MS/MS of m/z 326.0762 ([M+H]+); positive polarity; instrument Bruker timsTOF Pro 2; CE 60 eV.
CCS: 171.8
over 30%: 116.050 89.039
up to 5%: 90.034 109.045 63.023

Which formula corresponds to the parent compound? C17H12FN3OS
Structural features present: nitrile, thioether, benzene ring, aryl fluoride
Structural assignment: N#Cc1ccccc1CSc1nnc(Cc2cccc(F)c2)o1
